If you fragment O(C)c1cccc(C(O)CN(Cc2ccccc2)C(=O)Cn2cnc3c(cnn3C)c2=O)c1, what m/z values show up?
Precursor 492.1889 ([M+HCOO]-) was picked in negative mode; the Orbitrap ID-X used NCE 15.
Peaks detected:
- s [>30%]: 44.9977
- m [5-30%]: 446.1838 [C24H24N5O4-] 149.0462
